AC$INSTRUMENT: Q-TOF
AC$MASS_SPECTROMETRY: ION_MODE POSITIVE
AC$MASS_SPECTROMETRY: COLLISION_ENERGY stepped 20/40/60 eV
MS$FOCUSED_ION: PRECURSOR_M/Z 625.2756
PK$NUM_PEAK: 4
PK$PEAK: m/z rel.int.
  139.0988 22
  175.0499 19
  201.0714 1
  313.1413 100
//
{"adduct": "[2M+H]+", "neutral_mass": "312.1335", "formula": "C15H16N6O2", "rdbe": "11", "name": "5-{3-methyl-5H,6H,7H,8H-[1,2,4]triazolo[4,3-a]pyrazine-7-carbonyl}-3-(5-methylfuran-2-yl)-1H-pyrazole", "smiles": "Cc1ccc(-c2cc(C(=O)N3CCn4c(C)nnc4C3)[nH]n2)o1"}
